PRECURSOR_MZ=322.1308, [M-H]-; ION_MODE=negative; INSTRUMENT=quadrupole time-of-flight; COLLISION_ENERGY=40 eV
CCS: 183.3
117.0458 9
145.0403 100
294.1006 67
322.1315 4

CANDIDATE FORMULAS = C17H17N5O2 (-0.5 ppm), C10H22N5O5P (+6.9 ppm), C11H19F2N5O4 (-7.5 ppm), C13H23ClFN3O3 (-9.7 ppm); 33 CHNOPSFCl formulas within 10 ppm
FORMULA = C17H17N5O2
NEUTRAL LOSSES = C2H4 (ethylene) to 294.1006
GROUPS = amide, benzene ring, pyrazole
SMILES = Cn1nc(C2CCC2)cc1NC(=O)c1n[nH]c2ccccc2c1=O
